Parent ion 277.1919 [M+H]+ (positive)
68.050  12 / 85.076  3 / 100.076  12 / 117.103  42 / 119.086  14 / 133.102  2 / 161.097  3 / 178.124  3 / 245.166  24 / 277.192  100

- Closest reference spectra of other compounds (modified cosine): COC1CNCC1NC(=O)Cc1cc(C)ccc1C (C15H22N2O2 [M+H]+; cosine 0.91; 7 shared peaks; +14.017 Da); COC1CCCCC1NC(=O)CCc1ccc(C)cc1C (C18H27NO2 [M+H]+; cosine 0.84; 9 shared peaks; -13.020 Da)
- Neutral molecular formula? C16H24N2O2
- Exercise: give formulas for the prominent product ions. 245.166 C15H21N2O+; 161.097 C11H13O+; 119.086 C9H11+; 117.103 C5H13N2O+; 100.076 C5H10NO+; 68.050 C4H6N+
- So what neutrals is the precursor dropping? CH4O (methanol) to 245.166
- Predicted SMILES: COC1CNCC1NC(=O)CCc1ccc(C)cc1C
- Which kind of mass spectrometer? Bruker timsTOF Pro 2
- Which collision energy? 20 eV
- Collision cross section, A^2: 164.8
